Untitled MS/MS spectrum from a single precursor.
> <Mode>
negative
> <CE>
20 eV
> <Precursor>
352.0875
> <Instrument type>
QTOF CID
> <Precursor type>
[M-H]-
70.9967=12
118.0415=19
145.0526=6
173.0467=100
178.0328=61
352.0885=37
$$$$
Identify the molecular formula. C17H15N5O2S. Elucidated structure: Cc1ccc(-c2nc(C)c(C(=O)NCc3nnc4ccccn34)s2)o1.
